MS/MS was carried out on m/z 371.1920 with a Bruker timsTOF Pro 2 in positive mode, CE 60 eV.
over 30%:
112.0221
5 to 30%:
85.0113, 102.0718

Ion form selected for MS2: [M+H]+
Neutral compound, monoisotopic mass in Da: 370.1839
Determine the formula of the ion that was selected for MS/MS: C17H28FN4O2S+
Fragment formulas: 112.0221 C5H6NS+, 102.0718 C5H9FN+
Write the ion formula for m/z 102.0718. C5H9FN+
Which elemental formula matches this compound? C17H27FN4O2S
RDBE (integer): 6
What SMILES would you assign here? Cc1ncsc1CN1CC(F)CC1CN(C)CC(=O)N1CCOCC1
